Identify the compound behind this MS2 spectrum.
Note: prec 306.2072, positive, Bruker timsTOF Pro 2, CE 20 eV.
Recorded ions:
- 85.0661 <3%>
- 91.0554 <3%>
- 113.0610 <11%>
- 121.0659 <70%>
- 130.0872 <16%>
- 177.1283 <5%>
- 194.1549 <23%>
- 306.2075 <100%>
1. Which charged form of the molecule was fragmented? [M+H]+
2. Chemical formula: C18H27NO3
3. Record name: N-[1-(2-methoxyphenyl)-3-methylbutan-2-yl]oxane-3-carboxamide
4. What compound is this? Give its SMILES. COc1ccccc1CC(NC(=O)C1CCCOC1)C(C)C
